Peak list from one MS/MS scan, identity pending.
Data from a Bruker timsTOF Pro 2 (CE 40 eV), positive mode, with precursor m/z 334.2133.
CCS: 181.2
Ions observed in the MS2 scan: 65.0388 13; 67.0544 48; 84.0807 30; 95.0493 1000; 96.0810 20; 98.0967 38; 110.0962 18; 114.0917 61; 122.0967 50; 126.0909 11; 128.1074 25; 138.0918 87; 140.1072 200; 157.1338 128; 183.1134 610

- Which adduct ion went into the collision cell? [M+H]+
- Which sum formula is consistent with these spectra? C18H27N3O3
- Known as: 1-cyclopropyl-1-[1-(furan-2-yl)ethyl]-3-({hexahydro-1H-pyrrolo[2,1-c][1,4]oxazin-3-yl}methyl)urea
- What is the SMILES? CC(c1ccco1)N(C(=O)NCC1CN2CCCC2CO1)C1CC1
